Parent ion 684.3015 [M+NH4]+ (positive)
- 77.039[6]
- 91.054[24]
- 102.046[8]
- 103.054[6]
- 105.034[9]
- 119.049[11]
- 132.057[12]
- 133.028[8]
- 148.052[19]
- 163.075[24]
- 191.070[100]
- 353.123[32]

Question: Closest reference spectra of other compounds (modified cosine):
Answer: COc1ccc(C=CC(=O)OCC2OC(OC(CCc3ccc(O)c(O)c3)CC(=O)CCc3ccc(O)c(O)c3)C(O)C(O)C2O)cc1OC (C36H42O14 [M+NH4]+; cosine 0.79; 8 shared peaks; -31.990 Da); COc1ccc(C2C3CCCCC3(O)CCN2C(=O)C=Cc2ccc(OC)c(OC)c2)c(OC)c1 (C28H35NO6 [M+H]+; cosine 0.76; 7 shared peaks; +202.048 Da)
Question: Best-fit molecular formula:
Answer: C36H42O12
Question: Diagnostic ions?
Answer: 91.054 = benzyl/tropylium; 77.039 = phenyl
Question: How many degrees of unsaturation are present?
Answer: 16
Question: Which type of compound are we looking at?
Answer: Linear diarylheptanoids
Question: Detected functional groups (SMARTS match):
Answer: ester, ketone, phenol, alcohol, methoxy, glycoside, benzene ring
Question: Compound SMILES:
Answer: COc1ccc(C=CC(=O)OCC2OC(OC(CCc3ccc(O)cc3)CC(=O)CCc3ccc(O)cc3)C(O)C(O)C2O)cc1OC
Question: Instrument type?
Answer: Orbitrap ID-X, MSn scans merged into one pseudo-MS2
Question: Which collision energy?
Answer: stepped or merged NCE 15/20/40/60
